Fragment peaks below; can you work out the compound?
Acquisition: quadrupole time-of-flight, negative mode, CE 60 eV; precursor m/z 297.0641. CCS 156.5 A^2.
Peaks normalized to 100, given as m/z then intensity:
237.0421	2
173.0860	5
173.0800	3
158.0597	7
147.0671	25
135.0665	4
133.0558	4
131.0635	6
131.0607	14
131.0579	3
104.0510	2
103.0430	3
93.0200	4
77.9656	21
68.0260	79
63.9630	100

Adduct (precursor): [M-H]-. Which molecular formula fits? C9H13F3N4O2S. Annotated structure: CC(C(F)(F)F)S(=O)(=O)NC1CCCn2ncnc21. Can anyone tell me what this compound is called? 1,1,1-trifluoro-N-{5H,6H,7H,8H-[1,2,4]triazolo[1,5-a]pyridin-8-yl}propane-2-sulfonamide.
